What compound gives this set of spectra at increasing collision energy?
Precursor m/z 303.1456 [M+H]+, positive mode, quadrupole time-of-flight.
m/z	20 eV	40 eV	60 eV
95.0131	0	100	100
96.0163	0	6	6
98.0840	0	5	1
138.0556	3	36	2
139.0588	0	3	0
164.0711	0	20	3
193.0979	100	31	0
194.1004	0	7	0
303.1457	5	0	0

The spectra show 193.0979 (C10H13N2O2+) as the strongest signal at low energy, with 95.0131 (C5H3O2+) taking its place at high energy.
1. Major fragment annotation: 193.0979 C10H13N2O2+; 164.0711 C9H10NO2+; 138.0556 C7H8NO2+; 95.0131 C5H3O2+
2. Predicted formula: C15H18N4O3
3. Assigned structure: O=C(c1ccoc1)N1CCN(Cc2nnc(C3CC3)o2)CC1
